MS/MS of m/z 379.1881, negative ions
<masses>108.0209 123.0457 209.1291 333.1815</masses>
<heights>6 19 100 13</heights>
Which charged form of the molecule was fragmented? [M+HCOO]-. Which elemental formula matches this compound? C18H26N2O4. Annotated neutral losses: CH2O2 (formic acid from the adduct) to 333.1815. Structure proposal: CCNC(=O)C1(NC(=O)CCOc2ccc(OC)cc2)CCCC1. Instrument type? Bruker timsTOF Pro 2. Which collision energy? 20 eV. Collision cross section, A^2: 193.9.
